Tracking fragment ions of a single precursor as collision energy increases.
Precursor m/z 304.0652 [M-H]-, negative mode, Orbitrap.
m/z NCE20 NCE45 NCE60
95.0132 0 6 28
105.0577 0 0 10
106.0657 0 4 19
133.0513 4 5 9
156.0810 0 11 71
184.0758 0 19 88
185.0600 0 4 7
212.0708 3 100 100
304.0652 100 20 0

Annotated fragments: 106.0657 C7H8N-. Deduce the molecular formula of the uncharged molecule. C15H15NO4S. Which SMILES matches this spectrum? Cc1cccc(NS(=O)(=O)c2ccc3c(c2)OCCO3)c1.
